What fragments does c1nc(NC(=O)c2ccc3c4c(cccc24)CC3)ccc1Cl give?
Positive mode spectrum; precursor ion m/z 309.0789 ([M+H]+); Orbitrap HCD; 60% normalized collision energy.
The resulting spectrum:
Low abundance: m/z 130.0051
Less abundant: m/z 152.0619 [C12H8+] 153.0697 [C12H9+] 171.0803 181.0788
Abundant: m/z 181.0649 [C13H9O+]
